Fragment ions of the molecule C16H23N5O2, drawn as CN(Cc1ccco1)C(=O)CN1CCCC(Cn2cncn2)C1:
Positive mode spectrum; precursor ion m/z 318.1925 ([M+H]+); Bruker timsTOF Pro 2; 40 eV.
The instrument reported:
strong (>30%): 179.1298
medium (5-30%): 81.0336 110.0970 136.0872
weak (<5%): 167.1191
CCS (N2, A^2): 174.4
